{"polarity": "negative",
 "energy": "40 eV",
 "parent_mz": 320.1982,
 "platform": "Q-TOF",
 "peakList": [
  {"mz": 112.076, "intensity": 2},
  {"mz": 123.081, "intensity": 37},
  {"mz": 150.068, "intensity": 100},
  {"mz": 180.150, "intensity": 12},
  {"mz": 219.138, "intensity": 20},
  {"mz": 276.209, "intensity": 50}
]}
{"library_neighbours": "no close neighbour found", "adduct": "[M-H]-", "formula": "C17H27N3O3", "smiles": "CC(C)Cn1ncc(NC(=O)C2(C(=O)O)CCCC2)c1C(C)C"}
